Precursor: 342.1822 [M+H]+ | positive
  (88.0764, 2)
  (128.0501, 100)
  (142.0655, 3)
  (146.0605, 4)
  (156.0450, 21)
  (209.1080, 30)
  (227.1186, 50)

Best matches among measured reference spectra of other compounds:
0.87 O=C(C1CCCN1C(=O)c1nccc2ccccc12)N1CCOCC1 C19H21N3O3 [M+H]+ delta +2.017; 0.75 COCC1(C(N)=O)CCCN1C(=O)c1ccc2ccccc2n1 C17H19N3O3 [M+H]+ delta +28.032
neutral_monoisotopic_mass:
341.1739
Formula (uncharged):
C19H23N3O3
Elemental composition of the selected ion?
C19H24N3O3+
SMILES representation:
CC(C)C(NC(=O)c1nccc2ccccc12)C(=O)N1CCOCC1
Which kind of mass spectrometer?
Bruker timsTOF Pro 2
Collision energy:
40 eV
CCS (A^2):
183.8
